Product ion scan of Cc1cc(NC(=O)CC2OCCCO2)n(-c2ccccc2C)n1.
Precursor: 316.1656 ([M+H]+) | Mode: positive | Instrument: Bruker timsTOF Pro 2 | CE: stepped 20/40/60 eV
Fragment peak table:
214.098[100] | 316.166[23] | 145.077[6] | 147.092[6] | 130.062[4] | 173.072[4] | 174.068[4] | 188.119[4]
Ion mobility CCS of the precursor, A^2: 169.9
